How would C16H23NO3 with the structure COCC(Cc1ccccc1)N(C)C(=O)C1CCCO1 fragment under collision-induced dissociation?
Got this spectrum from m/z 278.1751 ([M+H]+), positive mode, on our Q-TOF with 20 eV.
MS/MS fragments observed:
(278.1755 : 15) <C16H24NO3+>,(246.1492 : 100) <C15H20NO2+>,(180.1387 : 32) <C11H18NO+>,(176.1074 : 7) <C11H14NO+>,(148.1126 : 6) <C10H14N+>,(130.0868 : 8) <C6H12NO2+>,(117.0704 : 17) <C9H9+>,(91.0548 : 8) <C7H7+>
CCS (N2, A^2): 159.7
